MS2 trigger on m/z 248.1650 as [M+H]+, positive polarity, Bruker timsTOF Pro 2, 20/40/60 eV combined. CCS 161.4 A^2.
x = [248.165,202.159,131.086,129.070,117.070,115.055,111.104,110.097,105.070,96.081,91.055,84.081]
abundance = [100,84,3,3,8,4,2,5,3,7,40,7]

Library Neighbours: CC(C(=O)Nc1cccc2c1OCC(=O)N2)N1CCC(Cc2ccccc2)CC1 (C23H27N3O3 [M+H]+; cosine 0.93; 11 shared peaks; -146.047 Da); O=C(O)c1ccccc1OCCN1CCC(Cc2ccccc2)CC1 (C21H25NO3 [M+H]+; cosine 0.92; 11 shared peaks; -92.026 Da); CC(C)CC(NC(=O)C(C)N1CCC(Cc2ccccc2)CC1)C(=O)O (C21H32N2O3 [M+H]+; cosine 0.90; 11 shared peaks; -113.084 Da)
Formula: C15H21NO2
Diagnostic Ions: 91.055 = benzyl/tropylium, 84.081 = tetrahydropyridinium (piperidine type)
Groups: carboxylic acid, tertiary amine, benzene ring, piperidine
Smiles: C1(Cc2ccccc2)CCN(C(C)C(=O)O)CC1
